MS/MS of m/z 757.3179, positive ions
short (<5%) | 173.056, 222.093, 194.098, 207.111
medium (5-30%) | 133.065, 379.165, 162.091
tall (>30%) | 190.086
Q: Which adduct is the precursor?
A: [2M+H]+
Q: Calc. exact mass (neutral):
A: 378.1555
Q: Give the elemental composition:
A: C20H21F3N2O2
Q: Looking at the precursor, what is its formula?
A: C40H43F6N4O4+
Q: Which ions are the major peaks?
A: 190.086 C11H12NO2+; 162.091 C10H12NO+; 133.065 C9H9O+
Q: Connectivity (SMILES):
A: Cc1cc(C)cc(C(=O)NCC(=O)NC(C)c2cccc(C(F)(F)F)c2)c1
Q: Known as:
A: 2-[(3,5-dimethylphenyl)formamido]-N-{1-[3-(trifluoromethyl)phenyl]ethyl}acetamide
Q: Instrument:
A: Bruker timsTOF Pro 2
Q: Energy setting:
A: 40 eV
Q: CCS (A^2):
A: 259.8
